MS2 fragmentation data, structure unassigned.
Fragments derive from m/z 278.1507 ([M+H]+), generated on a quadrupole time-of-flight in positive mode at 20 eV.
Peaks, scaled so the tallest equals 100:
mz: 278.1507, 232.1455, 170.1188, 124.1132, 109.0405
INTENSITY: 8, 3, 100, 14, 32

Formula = C14H19N3O3
Smiles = Cc1[nH]ncc1C(=O)N1C(C(=O)O)CC2CCCCC21
